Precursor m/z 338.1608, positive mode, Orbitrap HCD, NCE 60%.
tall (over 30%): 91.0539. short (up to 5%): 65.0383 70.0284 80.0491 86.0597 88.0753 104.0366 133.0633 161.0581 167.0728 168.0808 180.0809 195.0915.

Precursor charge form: [M+H]+. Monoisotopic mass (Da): 337.1539. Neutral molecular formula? C18H19N5O2. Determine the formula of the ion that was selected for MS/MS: C18H20N5O2+. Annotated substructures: amide; benzene ring; morpholine. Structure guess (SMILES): O=C(c1nnn(Cc2ccccc2)c1-n1cccc1)N1CCOCC1.
